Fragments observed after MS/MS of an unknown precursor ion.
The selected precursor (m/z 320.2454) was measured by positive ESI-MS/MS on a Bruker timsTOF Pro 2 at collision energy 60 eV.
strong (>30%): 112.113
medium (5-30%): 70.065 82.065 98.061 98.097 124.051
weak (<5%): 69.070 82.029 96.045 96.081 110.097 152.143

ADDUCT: [M+H]+
NEUTRAL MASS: 319.2372
PRECURSOR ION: C17H30N5O+
FRAGMENTS: 124.051 C5H6N3O+, 112.113 C7H14N+, 98.097 C6H12N+, 98.061 C5H8NO+, 96.081 C6H10N+, 82.065 C5H8N+, 82.029 C4H4NO+, 70.065 C4H8N+
FORMULA: C17H29N5O
RDBE: 6
GROUPS: amide, tertiary amine, piperidine
SMILES: CC1CCN(CC2CCCN(C(=O)Cc3cnnn3C)C2)CC1
